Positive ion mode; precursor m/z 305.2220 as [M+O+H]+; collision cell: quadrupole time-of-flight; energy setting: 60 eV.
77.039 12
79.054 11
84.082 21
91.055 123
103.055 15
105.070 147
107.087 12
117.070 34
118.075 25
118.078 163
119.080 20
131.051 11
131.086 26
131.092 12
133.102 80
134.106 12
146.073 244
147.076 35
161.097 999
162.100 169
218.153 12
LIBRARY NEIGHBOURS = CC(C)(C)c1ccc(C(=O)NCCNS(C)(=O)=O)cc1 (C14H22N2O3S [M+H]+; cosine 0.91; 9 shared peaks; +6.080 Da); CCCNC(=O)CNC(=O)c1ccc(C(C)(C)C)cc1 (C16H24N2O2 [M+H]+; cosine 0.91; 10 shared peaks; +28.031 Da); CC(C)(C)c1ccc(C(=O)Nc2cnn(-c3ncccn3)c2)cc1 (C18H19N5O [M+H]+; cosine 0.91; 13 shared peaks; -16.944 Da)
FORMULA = C18H28N2O
SMILES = CC(C)(C)c1ccc(C(=O)NCCCN2CCCC2)cc1
